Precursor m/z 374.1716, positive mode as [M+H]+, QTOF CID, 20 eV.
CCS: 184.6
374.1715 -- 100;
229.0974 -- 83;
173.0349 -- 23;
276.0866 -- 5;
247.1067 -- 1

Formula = C19H23N3O5
Precursor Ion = C19H24N3O5+
Fragments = 229.0974 C13H13N2O2+; 173.0349 C9H5N2O2+
Groups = carboxylic acid, amide, benzene ring, morpholine
Smiles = CC(C)(C)c1noc(-c2ccccc2C(=O)N2CCOC(CC(=O)O)C2)n1
Name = 2-{4-[2-(3-tert-butyl-1,2,4-oxadiazol-5-yl)benzoyl]morpholin-2-yl}acetic acid
